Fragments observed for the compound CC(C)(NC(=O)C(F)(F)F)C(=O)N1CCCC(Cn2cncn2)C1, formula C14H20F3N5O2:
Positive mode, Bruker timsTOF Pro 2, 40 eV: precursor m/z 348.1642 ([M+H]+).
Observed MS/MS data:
[98.097, 39] [C6H12N+] [114.017, 3] [C2H3F3NO+] [154.048, 100] [C5H7F3NO+] [166.123, 2] [167.130, 31]
CCS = 171.4
